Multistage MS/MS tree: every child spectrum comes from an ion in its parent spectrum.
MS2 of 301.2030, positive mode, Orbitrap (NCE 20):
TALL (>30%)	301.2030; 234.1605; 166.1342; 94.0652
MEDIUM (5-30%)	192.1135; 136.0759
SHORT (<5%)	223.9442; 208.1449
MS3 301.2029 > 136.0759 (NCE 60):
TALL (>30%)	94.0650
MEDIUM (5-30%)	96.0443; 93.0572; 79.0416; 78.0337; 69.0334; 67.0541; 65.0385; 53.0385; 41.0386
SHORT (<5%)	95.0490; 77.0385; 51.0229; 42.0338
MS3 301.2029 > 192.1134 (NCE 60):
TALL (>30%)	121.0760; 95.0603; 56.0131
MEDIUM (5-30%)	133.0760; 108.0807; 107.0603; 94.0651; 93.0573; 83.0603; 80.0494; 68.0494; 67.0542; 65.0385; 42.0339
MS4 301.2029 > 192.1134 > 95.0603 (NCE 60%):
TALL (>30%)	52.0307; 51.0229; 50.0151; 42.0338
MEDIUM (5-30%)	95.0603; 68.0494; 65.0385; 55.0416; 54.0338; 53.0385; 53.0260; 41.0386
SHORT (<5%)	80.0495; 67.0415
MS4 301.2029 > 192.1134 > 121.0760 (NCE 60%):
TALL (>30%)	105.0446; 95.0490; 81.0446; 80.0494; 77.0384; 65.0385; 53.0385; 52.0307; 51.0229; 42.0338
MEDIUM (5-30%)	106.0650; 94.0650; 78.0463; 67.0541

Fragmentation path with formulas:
C17H25N4O+ -(C9H15N3)-> C8H10NO+
C17H25N4O+ -(C7H11N)-> C10H14N3O+ -(C5H7NO)-> C5H7N2+
C17H25N4O+ -(C7H11N)-> C10H14N3O+ -(C3H5NO)-> C7H9N2+
1. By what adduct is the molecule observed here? [M+H]+
2. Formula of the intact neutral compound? C17H24N4O
3. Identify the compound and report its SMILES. n1ccc(C2CCN(C(=O)CC(C)n3cccc3)CC2)n1C
